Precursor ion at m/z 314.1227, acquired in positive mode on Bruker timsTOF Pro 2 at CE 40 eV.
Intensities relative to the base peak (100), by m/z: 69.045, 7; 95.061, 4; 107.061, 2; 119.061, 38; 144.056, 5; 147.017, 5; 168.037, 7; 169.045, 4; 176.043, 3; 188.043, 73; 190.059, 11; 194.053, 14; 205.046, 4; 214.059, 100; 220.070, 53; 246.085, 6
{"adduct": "[M+H]+", "formula": "C13H14F3N5O", "smiles": "c1cc(C(F)(F)F)nc(N2CC(OC)CC2c2ncc[nH]2)n1"}
